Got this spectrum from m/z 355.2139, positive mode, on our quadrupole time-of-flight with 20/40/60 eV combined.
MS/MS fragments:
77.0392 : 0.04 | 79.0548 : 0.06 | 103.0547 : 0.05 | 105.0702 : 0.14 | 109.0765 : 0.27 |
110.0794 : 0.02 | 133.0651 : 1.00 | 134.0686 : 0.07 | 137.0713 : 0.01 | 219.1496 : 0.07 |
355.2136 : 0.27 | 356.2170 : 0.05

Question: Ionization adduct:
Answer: [M+H]+
Question: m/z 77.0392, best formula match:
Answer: C6H5+
Question: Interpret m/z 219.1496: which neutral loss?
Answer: C7H8N2O
Question: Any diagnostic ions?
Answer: 77.0392 = phenyl
Question: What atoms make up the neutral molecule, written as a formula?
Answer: C20H26N4O2
Question: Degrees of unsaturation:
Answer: 10
Question: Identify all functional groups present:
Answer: amide; benzene ring; piperazine; pyrazole
Question: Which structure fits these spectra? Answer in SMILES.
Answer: CCc1ccc(C(=O)N2CCN(C(=O)Cc3c(C)n[nH]c3C)CC2)cc1
